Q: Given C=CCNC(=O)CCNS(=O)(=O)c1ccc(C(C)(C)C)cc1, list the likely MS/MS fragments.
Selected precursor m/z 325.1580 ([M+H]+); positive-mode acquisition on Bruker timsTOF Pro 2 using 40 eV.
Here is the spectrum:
<pre>
133.102 (1000),
197.064 (819),
161.108 (443),
105.071 (207),
166.045 (188),
91.055 (159),
181.069 (114)
</pre>
